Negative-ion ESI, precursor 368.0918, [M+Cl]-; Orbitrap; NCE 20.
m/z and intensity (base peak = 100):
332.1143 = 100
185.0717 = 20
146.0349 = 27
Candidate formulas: C18H15N5O2 (-0.5 ppm), C10H19N7O4S (+1.4 ppm), C17H19NO6 (+3.5 ppm), C15H16FN5O3 (-4.0 ppm), C15H21F2NO3S (+4.1 ppm); 29 CHNOPSFCl formulas within 5 ppm
Neutral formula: C18H15N5O2
Exercise: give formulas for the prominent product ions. 332.1143 C18H14N5O2-, 185.0717 C11H9N2O-
Q: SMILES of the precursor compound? O=C(NCCn1nnc2ccccc2c1=O)c1c[nH]c2ccccc12
